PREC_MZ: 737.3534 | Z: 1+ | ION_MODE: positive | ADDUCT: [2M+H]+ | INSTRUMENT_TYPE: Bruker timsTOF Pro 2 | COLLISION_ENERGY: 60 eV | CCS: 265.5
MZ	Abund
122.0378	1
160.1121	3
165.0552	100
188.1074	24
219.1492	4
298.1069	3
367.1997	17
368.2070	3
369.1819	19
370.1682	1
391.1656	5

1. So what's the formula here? C21H24N2O4
2. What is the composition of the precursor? C42H49N4O8+
3. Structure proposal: COc1cccc(C(=O)NCc2ccc(C(=O)N3CCCC3)cc2)c1OC
4. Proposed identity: 2,3-dimethoxy-N-{[4-(pyrrolidine-1-carbonyl)phenyl]methyl}benzamide
